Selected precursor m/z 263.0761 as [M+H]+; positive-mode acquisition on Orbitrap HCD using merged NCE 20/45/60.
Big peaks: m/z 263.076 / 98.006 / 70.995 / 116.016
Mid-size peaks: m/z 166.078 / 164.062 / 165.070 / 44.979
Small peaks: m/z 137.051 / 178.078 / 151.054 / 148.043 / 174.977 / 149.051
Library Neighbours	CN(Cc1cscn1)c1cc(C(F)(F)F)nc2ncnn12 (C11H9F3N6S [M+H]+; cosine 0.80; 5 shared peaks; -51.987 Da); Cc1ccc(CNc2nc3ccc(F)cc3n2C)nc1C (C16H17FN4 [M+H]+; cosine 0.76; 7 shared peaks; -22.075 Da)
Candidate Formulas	C12H11FN4S (-0.1 ppm), C8H16F2O5S (+0.7 ppm), C9H9F3N4O2 (+4.1 ppm), C9H12F2N4OS (-4.4 ppm), C9H18ClF2O2P (-4.9 ppm); 14 CHNOPSFCl formulas within 5 ppm
Formula	C12H11FN4S
Fragments	166.078 C8H9FN3+; 165.070 C8H8FN3+; 164.062 C8H7FN3+; 98.006 C4H4NS+
Rdbe	9
Name	4-fluoro-1-methyl-N-[(1,3-thiazol-4-yl)methyl]-1H-1,3-benzodiazol-2-amine
Smiles	Cn1c(NCc2cscn2)nc2c(F)cccc21
